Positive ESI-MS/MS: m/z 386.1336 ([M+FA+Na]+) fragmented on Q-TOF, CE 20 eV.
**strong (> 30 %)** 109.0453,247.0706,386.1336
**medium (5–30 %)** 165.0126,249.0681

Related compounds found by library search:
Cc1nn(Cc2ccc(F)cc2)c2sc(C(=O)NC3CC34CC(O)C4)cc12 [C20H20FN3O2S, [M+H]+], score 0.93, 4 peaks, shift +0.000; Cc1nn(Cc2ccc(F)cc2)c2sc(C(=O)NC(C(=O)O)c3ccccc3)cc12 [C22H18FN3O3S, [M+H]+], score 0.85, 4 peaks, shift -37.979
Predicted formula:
C16H19N3O4
Write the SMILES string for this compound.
COc1ccc(-c2noc(CCC(=O)NC3CC3)n2)cc1OC
